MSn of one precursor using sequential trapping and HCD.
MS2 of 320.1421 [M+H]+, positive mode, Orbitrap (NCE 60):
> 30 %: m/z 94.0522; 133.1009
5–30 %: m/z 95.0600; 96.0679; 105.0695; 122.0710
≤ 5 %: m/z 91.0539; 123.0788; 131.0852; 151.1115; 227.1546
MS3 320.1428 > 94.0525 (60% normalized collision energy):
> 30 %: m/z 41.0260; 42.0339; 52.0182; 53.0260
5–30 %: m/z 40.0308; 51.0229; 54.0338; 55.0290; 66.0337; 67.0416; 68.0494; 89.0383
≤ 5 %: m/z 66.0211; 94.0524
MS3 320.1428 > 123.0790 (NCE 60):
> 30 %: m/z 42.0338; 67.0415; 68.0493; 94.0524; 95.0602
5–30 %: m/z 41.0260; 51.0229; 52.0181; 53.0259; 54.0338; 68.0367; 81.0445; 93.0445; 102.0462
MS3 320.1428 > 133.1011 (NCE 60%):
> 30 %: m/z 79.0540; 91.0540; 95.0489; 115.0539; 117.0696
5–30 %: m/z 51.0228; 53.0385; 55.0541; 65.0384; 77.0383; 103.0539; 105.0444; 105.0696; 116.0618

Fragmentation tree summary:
C16H22N3O2S+ -(C11H16NO2S)-> C5H6N2+
C16H22N3O2S+ -(C10H13O2S)-> C6H9N3+
C16H22N3O2S+ -(C6H9N3O2S)-> C10H13+
{"formula": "C16H21N3O2S", "smiles": "Cc1cc(C)c(C)c(S(=O)(=O)N2CCc3nc[nH]c3C2)c1C", "name": "5-(2,3,5,6-TETRAMETHYLBENZENESULFONYL)-1H,4H,5H,6H,7H-IMIDAZO[4,5-C]PYRIDINE"}
